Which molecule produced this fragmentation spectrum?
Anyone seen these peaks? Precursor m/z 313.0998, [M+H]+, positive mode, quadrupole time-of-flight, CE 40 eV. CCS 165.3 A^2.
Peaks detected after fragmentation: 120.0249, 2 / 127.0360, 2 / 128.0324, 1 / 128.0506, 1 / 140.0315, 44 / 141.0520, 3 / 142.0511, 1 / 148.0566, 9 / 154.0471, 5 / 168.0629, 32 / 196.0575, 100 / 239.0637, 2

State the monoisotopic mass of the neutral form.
312.0922
Formula, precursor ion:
C14H15F2N2O4+
Major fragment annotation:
196.0575 C10H8F2NO+, 168.0629 C9H8F2N+, 154.0471 C8H6F2N+, 140.0315 C7H4F2N+
m/z 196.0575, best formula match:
C10H8F2NO+
Fragment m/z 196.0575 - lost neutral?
C4H7NO3
Chemical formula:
C14H14F2N2O4
RDB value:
8
Functional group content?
carboxylic acid; amide; lactam; benzene ring; aryl fluoride
Which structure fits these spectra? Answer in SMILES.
CC(C(=O)O)C(=O)NC1CC(=O)N(c2c(F)cccc2F)C1
